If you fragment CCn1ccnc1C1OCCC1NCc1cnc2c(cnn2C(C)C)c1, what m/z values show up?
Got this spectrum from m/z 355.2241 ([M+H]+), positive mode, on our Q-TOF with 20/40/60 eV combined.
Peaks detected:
355.2248 32
270.1712 3
174.1030 76
132.0561 100
105.0453 7
78.0339 3
CCS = 185.4
